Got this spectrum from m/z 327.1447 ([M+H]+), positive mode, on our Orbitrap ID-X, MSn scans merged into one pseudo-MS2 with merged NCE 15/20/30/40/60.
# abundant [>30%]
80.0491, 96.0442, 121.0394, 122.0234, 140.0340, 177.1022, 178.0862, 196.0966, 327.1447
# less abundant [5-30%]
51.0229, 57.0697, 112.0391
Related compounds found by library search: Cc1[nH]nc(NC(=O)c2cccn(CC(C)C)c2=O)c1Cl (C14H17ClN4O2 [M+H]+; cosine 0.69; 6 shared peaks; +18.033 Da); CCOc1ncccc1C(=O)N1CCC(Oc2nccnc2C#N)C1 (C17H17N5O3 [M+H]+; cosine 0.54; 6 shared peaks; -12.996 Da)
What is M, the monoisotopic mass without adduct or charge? 326.1379
What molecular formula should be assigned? C17H18N4O3
Major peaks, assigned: 96.0442 C5H6NO+, 80.0491 C5H6N+, 57.0697 C4H9+
Neutral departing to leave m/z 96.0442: C12H13N3O2
What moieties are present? pyridine
Compound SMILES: CC(C)Cn1cccc(-c2nc(Cn3ccccc3=O)no2)c1=O
